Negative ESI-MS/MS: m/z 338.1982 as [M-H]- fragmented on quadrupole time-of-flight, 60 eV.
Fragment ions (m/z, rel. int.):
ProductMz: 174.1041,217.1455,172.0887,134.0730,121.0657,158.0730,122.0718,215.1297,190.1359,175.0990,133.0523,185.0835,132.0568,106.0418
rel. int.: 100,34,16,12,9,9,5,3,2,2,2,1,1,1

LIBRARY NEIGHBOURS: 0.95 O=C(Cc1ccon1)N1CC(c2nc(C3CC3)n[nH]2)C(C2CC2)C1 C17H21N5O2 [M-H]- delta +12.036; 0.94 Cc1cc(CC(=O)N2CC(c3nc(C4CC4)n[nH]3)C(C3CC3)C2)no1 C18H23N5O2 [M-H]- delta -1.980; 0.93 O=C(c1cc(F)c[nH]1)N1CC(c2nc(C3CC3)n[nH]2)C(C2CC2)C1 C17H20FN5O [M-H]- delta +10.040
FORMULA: C19H25N5O
FRAGMENTS: 217.1455 C12H17N4-; 174.1041 C10H12N3-; 172.0887 C10H10N3-; 158.0730 C9H8N3-; 134.0730 C7H8N3-; 122.0718 C6H8N3-; 121.0657 C8H9O-
SMILES: Cc1cc(C)c(C(=O)N2CC(c3nc(C4CC4)n[nH]3)C(C3CC3)C2)[nH]1
